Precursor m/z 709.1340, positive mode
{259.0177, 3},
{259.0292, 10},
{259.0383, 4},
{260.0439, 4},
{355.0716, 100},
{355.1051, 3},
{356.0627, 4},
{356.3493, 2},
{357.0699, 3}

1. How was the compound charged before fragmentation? [2M+H]+
2. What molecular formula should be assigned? C19H12F2N2OS
3. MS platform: Bruker timsTOF Pro 2
4. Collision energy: 60 eV
